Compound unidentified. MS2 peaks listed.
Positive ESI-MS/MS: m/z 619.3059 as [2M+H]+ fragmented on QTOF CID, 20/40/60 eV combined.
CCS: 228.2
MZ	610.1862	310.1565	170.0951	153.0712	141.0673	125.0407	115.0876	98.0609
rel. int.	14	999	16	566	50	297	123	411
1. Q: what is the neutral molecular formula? C15H20FN3O3
2. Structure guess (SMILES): CCOc1ccc(CNC(=O)NC2CC(=O)N(C)C2)cc1F
